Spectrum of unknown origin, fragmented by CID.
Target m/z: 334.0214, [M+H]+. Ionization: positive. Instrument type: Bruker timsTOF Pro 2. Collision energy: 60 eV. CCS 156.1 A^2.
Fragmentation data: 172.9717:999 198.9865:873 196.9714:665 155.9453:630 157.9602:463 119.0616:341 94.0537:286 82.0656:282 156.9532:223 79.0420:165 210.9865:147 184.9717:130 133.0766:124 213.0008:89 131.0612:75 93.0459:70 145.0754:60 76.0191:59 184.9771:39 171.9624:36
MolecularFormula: C11H16BrN3O2S. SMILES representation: N1(c2ncccc2Br)CCN(S(C)(=O)=O)C(C)C1. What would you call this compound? (2S)-4-(3-bromopyridin-2-yl)-1-methanesulfonyl-2-methylpiperazine.
